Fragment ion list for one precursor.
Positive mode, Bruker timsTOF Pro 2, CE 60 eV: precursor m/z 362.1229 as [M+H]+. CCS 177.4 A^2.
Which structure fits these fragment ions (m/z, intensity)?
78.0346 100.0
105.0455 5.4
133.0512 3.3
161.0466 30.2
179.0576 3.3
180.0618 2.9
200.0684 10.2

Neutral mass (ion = [M+H]+): 362.1229 - 1.0073 = 361.1156 Da.
Elemental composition C17H14F3N5O (+1.6 ppm, RDBE 12), picked from 88 formulas within 10 ppm.
Going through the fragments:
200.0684 C10H9F3N+, loss of C7H6N4O
161.0466 C7H5N4O+, loss of C10H10F3N
133.0512 C6H5N4+, loss of C11H10F3NO
Annotated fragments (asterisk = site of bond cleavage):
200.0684 *N1CCCc2c1cccc2C(F)(F)F
161.0466 *C(=O)c1ccnc2c1nnn2C
133.0512 *c1ccnc2c1nnn2C
ID: Cn1nnc2c(C(=O)N3CCCc4c3cccc4C(F)(F)F)ccnc21  FORMULA: C17H14F3N5O
